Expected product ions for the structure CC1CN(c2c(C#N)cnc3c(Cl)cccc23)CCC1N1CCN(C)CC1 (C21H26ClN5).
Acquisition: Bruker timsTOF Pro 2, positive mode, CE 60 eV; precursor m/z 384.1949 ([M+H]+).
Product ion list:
strong (>30%): 216.0333 [C11H7ClN3+] 181.0643 [C11H7N3+] 180.0563 [C11H6N3+] 189.0218 [C10H6ClN2+] 215.0310
medium (5-30%): 220.0874 [C14H10N3+] 252.0456 [C15H9ClN2+] 229.0517
